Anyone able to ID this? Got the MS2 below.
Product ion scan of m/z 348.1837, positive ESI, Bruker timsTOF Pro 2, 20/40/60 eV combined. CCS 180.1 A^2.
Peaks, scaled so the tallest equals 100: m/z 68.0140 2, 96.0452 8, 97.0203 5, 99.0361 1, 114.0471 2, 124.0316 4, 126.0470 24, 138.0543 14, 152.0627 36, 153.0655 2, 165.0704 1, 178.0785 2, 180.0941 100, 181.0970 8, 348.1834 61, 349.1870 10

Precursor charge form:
[M+H]+
Neutral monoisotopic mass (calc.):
347.1758
What's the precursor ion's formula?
C17H23FN5O2+
Which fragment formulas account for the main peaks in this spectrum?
180.0941 C9H11FN3+, 152.0627 C7H7FN3+, 138.0543 C7H8NO2+, 126.0470 C5H5FN3+, 124.0316 C5H3FN3+, 97.0203 C4H2FN2+
Formula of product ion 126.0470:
C5H5FN3+
The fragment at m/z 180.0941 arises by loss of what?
C8H12N2O2
Formula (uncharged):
C17H22FN5O2
What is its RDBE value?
9
Substructures:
amide, aniline nitrogen, piperidine, pyrimidine, aryl fluoride
Identify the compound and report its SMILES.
CCc1noc(C)c1C(=O)N(C)C1CCCN(c2ncc(F)cn2)C1
Putative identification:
3-ethyl-N-[1-(5-fluoropyrimidin-2-yl)piperidin-3-yl]-N,5-dimethyl-1,2-oxazole-4-carboxamide
